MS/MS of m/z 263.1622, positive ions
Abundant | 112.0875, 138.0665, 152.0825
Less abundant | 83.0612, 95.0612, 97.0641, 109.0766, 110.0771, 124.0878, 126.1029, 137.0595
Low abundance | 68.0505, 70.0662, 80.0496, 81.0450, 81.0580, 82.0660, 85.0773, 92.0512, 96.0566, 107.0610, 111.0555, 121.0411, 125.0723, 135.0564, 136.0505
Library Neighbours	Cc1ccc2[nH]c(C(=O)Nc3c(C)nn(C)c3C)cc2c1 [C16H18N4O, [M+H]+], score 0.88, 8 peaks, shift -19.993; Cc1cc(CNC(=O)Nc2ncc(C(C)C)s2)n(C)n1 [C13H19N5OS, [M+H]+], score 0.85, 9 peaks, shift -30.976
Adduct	[M+H]+
Neutral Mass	262.1542
Candidate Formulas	C12H18N6O (+2.7 ppm), C14H24F2S (-6.7 ppm), C16H22O3 (-7.5 ppm), C7H18F4N6 (+7.7 ppm); 11 CHNOPSFCl formulas within 10 ppm
Formula	C12H18N6O
Precursor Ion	C12H19N6O+
Fragments	152.0825 C7H10N3O+, 138.0665 C6H8N3O+, 112.0875 C5H10N3+
Smiles	Cc1nn(C)c(C)c1NC(=O)Nc1cc(C)n(C)n1
Instrument	Bruker timsTOF Pro 2
Collision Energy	40 eV
Ccs	167.0
